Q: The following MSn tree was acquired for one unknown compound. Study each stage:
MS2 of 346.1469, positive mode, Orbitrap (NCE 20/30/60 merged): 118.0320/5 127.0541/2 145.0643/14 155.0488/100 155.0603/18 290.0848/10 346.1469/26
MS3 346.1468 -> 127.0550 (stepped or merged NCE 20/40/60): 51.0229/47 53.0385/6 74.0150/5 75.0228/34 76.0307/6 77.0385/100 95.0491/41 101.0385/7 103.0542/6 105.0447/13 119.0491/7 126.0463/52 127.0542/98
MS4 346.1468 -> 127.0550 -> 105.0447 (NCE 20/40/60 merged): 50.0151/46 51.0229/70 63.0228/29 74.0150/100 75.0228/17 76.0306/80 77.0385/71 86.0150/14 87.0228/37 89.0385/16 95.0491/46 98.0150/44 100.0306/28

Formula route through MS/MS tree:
C19H24NO3S+ -(C9H17NO3S)-> C10H7+
1. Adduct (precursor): [M+H]+
2. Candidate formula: C19H23NO3S
3. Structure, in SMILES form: CC(C)(C)S(=O)(=O)C1CCN(C(=O)c2ccc3ccccc3c2)C1
